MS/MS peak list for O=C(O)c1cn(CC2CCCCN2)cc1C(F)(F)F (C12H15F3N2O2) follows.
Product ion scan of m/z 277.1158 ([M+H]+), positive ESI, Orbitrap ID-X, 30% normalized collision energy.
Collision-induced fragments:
{"peaks": [[98.0961, 100, "C6H12N+"], [84.0805, 20, "C5H10N+"], [237.1033, 7, "C12H14FN2O2+"], [257.1093, 7, "C12H15F2N2O2+"], [174.0359, 5, "C7H6F2NO2+"], [154.0296, 5, "C7H5FNO2+"], [44.0493, 3, "C2H6N+"], [213.1196, 2, "C11H15F2N2+"]]}
